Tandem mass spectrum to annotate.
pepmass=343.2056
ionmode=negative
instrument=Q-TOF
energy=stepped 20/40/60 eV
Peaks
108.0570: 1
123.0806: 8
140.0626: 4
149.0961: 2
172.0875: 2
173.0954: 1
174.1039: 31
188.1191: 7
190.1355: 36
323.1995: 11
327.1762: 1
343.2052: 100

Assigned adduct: [M-H]-. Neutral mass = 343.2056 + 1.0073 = 344.2129 Da.
formula_candidates=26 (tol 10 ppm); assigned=C18H25FN6; error=+1.2 ppm; rdbe=9
Here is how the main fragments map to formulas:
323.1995 C18H23N6-, loss of hydrogen fluoride (FH)
190.1355 C11H16N3-, loss of C7H8FN3
188.1191 C11H14N3-, loss of C7H10FN3
174.1039 C10H12N3-, loss of C8H12FN3
140.0626 C6H7FN3-, loss of C12H17N3
Fragments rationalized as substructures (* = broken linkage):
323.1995 *c1c(CC)ncnc1N1CC(c2nc(C(C)C)n[nH]2)C(C2CC2)C1
174.1039 *C(c1nc(C(C)C)n[nH]1)C(*)C1CC1
140.0626 *N(*)c1ncnc(CC)c1F
Output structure CCc1ncnc(N2CC(c3nc(C(C)C)n[nH]3)C(C3CC3)C2)c1F, formula C18H25FN6.
